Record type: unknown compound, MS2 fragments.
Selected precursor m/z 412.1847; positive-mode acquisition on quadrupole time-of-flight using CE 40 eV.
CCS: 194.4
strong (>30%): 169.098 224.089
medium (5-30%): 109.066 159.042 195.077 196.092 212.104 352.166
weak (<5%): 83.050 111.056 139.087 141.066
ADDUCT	[M+H]+
PRECURSOR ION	C20H25F3N3O3+
FORMULA	C20H24F3N3O3
SMILES	CC(C)(CNC(=O)Nc1cc(C2CCOCC2)on1)c1cccc(C(F)(F)F)c1
NAME	1-{2-methyl-2-[3-(trifluoromethyl)phenyl]propyl}-3-[5-(oxan-4-yl)-1,2-oxazol-3-yl]urea
